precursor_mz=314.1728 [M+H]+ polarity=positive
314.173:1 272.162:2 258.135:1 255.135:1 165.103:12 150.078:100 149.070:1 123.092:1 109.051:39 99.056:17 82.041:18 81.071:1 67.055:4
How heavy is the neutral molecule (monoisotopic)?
313.1651
Candidate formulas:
C15H19N7O (+1.3 ppm), C13H29FNO2PS (+4.7 ppm), C19H23NO3 (-7.2 ppm); 28 CHNOPSFCl formulas within 10 ppm
Neutral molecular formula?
C15H19N7O
Fragment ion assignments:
165.103 C9H13N2O+; 150.078 C6H8N5+; 99.056 C4H7N2O+
Precursor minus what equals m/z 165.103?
C6H7N5
Structure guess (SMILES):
Cc1nnc(CC2CCC(Nc3nccn4c(C)nnc34)C2)o1
Instrument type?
Bruker timsTOF Pro 2
Which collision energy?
40 eV
Collision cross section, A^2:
171.4
